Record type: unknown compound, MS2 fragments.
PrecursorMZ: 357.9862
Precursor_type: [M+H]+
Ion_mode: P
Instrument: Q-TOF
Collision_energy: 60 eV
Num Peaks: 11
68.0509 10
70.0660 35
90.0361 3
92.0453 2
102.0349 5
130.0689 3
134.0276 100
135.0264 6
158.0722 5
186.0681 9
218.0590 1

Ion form [M+H]+; neutral M computed as 357.9862 - 1.0073 = 356.9789.
Elemental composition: C12H12BrN3O3S, +1.8 ppm, RDBE 8.
Fragments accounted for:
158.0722 C9H8N3+, loss of C3H5BrO3S
134.0276 C4H8NO2S+, loss of C8H5BrN2O
70.0660 C4H8N+, loss of C8H5BrN2O3S
68.0509 C4H6N+, loss of C8H7BrN2O3S
Substructure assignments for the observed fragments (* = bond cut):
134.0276 *CN1CCCS1(=O)=O
Everything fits O=S1(=O)CCCN1Cc1nc(-c2ccccc2Br)no1, a C12H12BrN3O3S molecule.
